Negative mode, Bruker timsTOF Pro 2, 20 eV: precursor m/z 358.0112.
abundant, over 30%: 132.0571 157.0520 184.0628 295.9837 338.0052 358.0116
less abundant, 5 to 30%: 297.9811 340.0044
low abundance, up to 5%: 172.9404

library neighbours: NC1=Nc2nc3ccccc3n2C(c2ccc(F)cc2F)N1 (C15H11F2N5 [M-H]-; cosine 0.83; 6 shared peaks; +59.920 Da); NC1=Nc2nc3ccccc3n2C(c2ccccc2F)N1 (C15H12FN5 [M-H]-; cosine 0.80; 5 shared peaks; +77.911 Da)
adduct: [M-H]-
formula: C15H11BrFN5
precursor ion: C15H10BrFN5-
fragments: 338.0052 C15H9BrN5-; 295.9837 C14H7BrN3-; 184.0628 C9H6N5-; 172.9404 C6H3BrF-; 157.0520 C8H5N4-
groups: guanidine; benzene ring; imidazole; aryl fluoride; aryl bromide
smiles: NC1=Nc2nc3ccccc3n2C(c2ccc(Br)cc2F)N1
